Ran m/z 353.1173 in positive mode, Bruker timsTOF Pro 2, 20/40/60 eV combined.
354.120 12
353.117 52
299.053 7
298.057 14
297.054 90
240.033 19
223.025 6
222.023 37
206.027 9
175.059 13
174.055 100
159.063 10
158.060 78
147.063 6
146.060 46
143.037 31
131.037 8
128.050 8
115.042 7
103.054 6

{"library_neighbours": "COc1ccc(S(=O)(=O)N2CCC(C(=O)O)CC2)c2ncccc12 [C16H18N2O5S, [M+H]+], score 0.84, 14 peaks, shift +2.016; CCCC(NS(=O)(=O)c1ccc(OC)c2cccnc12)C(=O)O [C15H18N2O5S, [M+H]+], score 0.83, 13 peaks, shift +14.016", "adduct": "[M+H]+", "neutral_mass": "352.1093", "candidate_formulas": "C12H23ClF2O7 (0.0 ppm), C16H20N2O5S (+2.1 ppm), C15H19F3O6 (-9.5 ppm); 102 CHNOPSFCl formulas within 10 ppm", "formula": "C16H20N2O5S", "smiles": "CCC(C)N(CC(=O)O)S(=O)(=O)c1ccc(OC)c2cccnc12"}
